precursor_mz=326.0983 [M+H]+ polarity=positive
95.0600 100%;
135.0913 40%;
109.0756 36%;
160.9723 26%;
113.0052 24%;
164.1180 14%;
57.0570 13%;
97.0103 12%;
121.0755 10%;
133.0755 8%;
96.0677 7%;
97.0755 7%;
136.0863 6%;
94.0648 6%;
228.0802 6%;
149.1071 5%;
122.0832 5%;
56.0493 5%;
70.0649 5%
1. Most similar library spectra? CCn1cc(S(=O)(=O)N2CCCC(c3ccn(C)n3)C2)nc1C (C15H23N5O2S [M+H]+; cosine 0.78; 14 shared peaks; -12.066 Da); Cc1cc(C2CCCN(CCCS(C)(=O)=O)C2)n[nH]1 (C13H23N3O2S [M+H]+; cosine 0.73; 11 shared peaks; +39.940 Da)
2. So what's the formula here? C14H19N3O2S2
3. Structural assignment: n1(C)ccc(C2CCCN(S(=O)(=O)c3ccc(C)s3)C2)n1
4. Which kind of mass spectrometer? Orbitrap ID-X
5. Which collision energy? NCE 60
